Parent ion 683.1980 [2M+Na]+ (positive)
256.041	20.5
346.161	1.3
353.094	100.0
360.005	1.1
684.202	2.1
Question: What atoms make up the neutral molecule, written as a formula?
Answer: C17H18N2O3S
Question: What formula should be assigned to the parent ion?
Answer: C34H36N4NaO6S2+
Question: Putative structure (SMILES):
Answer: Cc1ccc(-c2nc(CC(=O)N3CCCC3C(=O)O)cs2)cc1
Question: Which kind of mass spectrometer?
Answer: Bruker timsTOF Pro 2
Question: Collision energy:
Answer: 20/40/60 eV combined
Question: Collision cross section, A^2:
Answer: 236.5
